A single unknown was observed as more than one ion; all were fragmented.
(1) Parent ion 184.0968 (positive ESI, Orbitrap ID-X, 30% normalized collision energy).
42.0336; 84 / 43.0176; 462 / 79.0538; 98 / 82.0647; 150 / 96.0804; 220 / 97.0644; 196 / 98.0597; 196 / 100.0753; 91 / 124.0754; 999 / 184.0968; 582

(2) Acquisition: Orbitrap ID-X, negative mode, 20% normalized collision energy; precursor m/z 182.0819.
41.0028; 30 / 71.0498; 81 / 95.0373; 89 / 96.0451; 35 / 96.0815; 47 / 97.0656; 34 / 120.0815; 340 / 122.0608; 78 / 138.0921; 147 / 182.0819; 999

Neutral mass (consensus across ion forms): 183.0895 from 184.0968 as [M+H]+; 183.0892 from 182.0819 as [M-H]-
FORMULA	C9H13NO3
FRAGMENTS	from the [M+H]+ precursor, 124.0754 C7H10NO+; 98.0597 C5H8NO+; 96.0804 C6H10N+; 82.0647 C5H8N+; 43.0176 C2H3O+
SMILES	Cc1noc(C)c1C(C)CC(=O)O
